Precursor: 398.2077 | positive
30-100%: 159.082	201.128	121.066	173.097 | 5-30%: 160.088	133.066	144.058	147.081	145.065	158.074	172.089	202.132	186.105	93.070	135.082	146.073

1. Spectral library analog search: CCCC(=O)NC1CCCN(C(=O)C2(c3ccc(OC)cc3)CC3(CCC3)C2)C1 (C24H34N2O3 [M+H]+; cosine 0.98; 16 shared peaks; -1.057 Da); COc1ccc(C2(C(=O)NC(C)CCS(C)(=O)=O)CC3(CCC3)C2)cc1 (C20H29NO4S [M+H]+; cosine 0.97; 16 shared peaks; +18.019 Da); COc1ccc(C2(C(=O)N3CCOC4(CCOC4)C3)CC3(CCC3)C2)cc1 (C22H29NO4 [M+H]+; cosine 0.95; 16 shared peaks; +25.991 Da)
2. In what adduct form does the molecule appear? [M+H]+
3. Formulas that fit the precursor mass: C22H27N3O4 (+0.7 ppm), C15H27N9O2S (-1.1 ppm), C16H29F2N3O6 (-5.1 ppm), C18H33ClFNO5 (-6.8 ppm), C20H26F3N3O2 (+6.8 ppm); 71 CHNOPSFCl formulas within 10 ppm
4. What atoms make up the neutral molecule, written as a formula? C22H27N3O4
5. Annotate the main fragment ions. 201.128 C14H17O+; 159.082 C11H11O+; 121.066 C8H9O+
6. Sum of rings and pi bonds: 11
7. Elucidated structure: COc1ccc(C2(C(=O)N3CCOC(c4nnc(C)o4)C3)CC3(CCC3)C2)cc1
8. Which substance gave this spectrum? 4-[2-(4-methoxyphenyl)spiro[3.3]heptane-2-carbonyl]-2-(5-methyl-1,3,4-oxadiazol-2-yl)morpholine
9. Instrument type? Bruker timsTOF Pro 2
10. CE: 40 eV
11. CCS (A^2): 190.6
